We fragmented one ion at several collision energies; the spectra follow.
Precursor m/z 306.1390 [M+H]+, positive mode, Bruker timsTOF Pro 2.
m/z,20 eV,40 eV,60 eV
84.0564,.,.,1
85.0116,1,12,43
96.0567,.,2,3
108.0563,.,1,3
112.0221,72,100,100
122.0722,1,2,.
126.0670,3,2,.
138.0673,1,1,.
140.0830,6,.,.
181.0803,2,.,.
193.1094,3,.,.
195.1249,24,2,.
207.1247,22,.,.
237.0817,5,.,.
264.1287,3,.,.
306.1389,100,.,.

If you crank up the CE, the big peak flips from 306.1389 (C14H20N5OS+) to 112.0221 (C5H6NS+).
FRAGMENTS: 207.1247 C10H15N4O+, 195.1249 C9H15N4O+, 112.0221 C5H6NS+
FORMULA: C14H19N5OS
SMILES: CC(=O)Nc1ccn(C2CCN(Cc3scnc3C)C2)n1
NAME: N-(1-{1-[(4-methyl-1,3-thiazol-5-yl)methyl]pyrrolidin-3-yl}-1H-pyrazol-3-yl)acetamide
